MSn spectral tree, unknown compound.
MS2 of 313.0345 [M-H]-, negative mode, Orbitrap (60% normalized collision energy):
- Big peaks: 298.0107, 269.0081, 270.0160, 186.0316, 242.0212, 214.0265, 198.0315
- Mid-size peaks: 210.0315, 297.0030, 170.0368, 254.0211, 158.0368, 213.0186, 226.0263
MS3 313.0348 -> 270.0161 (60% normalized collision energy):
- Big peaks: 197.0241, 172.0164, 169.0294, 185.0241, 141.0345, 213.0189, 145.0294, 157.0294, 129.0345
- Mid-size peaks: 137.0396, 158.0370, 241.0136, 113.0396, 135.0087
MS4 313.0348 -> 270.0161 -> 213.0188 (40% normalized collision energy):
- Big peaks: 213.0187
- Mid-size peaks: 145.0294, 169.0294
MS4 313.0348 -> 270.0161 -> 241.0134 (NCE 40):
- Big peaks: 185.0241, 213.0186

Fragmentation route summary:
C16H9O7- -(C2H3O)-> C14H6O6- -(CHO)-> C13H5O5-
Molecular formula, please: C16H10O7
Pathway/superclass/class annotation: Shikimates and Phenylpropanoids; Isoflavonoids
Annotated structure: COc1cc(O)c2c(c1)oc(=O)c1c3cc(O)c(O)cc3oc21
What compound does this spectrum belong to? Wedelolactone
Which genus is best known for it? Eclipta
